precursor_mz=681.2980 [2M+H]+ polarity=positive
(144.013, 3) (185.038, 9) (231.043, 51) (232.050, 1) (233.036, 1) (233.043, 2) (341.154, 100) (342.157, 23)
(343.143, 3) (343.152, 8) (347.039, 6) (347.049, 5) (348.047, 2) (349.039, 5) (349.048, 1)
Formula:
C16H24N2O4S
What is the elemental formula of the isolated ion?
C32H49N4O8S2+
Label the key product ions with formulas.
231.043 C8H11N2O4S+
Structure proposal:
CN(CC(=O)OC1CCCCCCC1)S(=O)(=O)c1cccnc1
Structure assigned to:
cyclooctyl 2-(N-methylpyridine-3-sulfonamido)acetate
Instrument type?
Bruker timsTOF Pro 2
Energy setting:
stepped 20/40/60 eV
Collision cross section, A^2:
261.5
